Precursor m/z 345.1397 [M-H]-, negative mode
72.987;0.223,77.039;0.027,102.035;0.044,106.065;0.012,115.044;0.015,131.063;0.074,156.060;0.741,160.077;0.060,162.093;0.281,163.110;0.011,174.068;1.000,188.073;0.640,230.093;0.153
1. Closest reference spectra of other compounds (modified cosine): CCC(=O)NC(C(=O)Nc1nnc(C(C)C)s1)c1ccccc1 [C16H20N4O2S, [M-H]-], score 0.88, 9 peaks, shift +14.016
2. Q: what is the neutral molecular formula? C17H22N4O2S
3. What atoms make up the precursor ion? C17H21N4O2S-
4. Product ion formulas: 188.073 C11H10NO2-; 162.093 C10H12NO-; 160.077 C10H10NO-; 156.060 C6H10N3S-; 131.063 C8H7N2-
5. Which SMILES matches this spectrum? CCC(=O)NC(C(=O)Nc1nnc(CC(C)C)s1)c1ccccc1
6. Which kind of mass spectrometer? Bruker timsTOF Pro 2
7. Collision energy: 40 eV
8. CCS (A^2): 193.7
